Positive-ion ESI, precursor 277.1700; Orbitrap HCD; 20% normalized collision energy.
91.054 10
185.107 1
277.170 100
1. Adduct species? [M]+
2. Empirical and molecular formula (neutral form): C19H21N2+
3. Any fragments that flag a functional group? 91.054 = benzyl/tropylium
4. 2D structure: Cc1c(C)[n+](Cc2ccccc2)cn1Cc1ccccc1
